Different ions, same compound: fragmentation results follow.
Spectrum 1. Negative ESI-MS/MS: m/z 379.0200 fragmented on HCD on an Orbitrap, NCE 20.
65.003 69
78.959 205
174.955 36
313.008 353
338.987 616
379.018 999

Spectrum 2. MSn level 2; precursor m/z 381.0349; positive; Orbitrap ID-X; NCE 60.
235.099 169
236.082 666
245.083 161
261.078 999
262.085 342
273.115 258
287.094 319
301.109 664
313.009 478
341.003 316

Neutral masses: 380.0273 from 379.0200 as [M-H]-, 380.0276 from 381.0349 as [M+H]+.
Question: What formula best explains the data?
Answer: C18H13BrN4O
Question: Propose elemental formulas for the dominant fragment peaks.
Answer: from the [M+H]+ precursor, 313.009 C14H10BrN4+; 301.109 C18H13N4O+; 287.094 C17H11N4O+; 262.085 C15H10N4O+; 261.078 C15H9N4O+
Question: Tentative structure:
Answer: c12cc(NC(=O)C#CC)ccc1ncnc2Nc1cccc(Br)c1
